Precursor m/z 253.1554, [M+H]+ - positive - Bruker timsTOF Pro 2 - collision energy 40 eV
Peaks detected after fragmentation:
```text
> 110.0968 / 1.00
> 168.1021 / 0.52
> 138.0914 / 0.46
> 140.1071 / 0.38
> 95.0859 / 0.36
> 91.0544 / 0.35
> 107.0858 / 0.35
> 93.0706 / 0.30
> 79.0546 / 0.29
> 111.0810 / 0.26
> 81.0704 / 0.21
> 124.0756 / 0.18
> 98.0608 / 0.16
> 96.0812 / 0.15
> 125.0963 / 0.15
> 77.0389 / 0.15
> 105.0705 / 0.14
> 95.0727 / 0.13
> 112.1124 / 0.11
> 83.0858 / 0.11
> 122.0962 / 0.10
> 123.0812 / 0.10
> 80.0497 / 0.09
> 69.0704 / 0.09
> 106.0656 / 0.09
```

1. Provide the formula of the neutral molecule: C13H20N2O3
2. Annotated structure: C1CC1NC(=O)C(=O)N1CC(C)(C)C2COCC21
3. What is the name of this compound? rac-2-[(3aR,6aS)-3,3-dimethyl-hexahydro-1H-furo[3,4-b]pyrrol-1-yl]-N-cyclopropyl-2-oxoacetamide
